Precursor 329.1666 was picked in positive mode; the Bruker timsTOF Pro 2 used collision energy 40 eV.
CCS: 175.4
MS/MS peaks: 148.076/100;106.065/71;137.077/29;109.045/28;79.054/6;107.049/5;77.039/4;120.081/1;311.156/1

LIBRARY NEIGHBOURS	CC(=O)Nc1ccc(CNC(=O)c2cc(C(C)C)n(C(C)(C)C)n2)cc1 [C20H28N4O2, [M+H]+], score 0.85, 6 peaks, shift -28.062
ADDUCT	[M+H]+
CANDIDATE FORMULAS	C21H25ClO (-0.2 ppm), C11H23ClF2N6O (+1.0 ppm), C19H21FN2O2 (+1.9 ppm); 43 CHNOPSFCl formulas within 10 ppm
FORMULA	C19H21FN2O2
FRAGMENTS	137.077 C9H10F+; 109.045 C7H6F+; 106.065 C7H8N+
SMILES	CC(=O)Nc1cccc(CNC(=O)C(C)(C)c2ccccc2F)c1
